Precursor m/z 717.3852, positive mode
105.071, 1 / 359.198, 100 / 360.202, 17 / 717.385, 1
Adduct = [2M+H]+
Formula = C20H26N2O4
Fragments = 359.198 C20H27N2O4+
Rdbe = 9
Smiles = Cc1ccc(CN2CC(C(=O)NC3CCC(C(=O)O)CC3)CC2=O)cc1
Instrument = Bruker timsTOF Pro 2
Collision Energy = 20 eV
Ccs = 264.1
